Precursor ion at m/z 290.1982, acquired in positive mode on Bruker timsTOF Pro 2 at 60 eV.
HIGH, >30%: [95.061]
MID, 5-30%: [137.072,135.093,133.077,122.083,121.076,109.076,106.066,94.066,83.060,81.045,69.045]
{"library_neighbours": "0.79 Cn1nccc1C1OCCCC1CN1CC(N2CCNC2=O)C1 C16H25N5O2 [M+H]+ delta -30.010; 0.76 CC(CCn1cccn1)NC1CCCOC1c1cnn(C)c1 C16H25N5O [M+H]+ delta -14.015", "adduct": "[M+H]+", "candidate_formulas": "C15H23N5O (+2.3 ppm), C13H28N3O2P (-3.4 ppm), C15H31NS2 (+3.9 ppm), C14H27NO5 (+6.9 ppm), C12H27N5OS (-9.4 ppm); 8 CHNOPSFCl formulas within 10 ppm", "formula": "C15H23N5O", "smiles": "C1(CNCCn2ccnc2)CCCOC1c1ccnn1C"}
